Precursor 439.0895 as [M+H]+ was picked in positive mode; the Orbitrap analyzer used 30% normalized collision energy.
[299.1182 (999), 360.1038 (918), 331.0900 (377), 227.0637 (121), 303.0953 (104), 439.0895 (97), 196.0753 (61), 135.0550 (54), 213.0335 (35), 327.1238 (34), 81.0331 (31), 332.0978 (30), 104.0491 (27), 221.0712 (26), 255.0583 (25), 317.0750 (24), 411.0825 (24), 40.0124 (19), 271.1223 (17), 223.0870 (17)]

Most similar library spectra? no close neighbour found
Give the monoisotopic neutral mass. 438.0820
From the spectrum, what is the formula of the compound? C21H18N4O3S2
Precursor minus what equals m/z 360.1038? CH3O2S
Structure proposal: n1(-c2ccccc2)cc(C2CC(c3ccco3)=NN2S(C)(=O)=O)c(-c2cccs2)n1
